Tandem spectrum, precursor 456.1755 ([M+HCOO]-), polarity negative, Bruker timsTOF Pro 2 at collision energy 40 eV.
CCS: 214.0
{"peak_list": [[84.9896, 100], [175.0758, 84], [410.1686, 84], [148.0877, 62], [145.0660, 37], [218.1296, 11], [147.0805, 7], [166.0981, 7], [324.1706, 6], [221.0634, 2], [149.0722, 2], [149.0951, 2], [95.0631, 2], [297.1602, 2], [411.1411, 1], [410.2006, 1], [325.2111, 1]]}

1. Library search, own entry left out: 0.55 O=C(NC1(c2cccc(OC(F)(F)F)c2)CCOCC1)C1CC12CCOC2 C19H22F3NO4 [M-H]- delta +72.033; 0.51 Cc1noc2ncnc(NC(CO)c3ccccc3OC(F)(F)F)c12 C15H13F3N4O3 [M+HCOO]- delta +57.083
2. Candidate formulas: C20H24F3N3O3 (+0.8 ppm), C16H34N3O3PS2 (-1.5 ppm), C17H31ClFN3O3S (+3.5 ppm); 112 CHNOPSFCl formulas within 10 ppm
3. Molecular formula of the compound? C20H24F3N3O3
4. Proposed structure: Cc1c(CCC(=O)NC2(c3cccc(OC(F)(F)F)c3)CCOCC2)cnn1C
